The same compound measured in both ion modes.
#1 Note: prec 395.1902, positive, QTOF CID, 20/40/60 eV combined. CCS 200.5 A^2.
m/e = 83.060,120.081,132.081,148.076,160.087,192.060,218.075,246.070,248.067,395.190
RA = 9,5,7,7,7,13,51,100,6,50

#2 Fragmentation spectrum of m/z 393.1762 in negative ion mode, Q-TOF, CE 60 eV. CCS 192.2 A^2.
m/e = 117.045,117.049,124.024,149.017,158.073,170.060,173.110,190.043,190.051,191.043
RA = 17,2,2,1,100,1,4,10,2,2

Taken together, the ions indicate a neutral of 394.1829 from 395.1902 as [M+H]+; 394.1835 from 393.1762 as [M-H]-.
1. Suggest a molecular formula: C22H26N4OS
2. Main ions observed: from the [M-H]- precursor, 190.043 C9H8N3S-, 158.073 C9H8N3-
3. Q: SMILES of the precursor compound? CCC(C)c1ccccc1NC(=O)C(C)Sc1nnc(C)n1-c1ccccc1
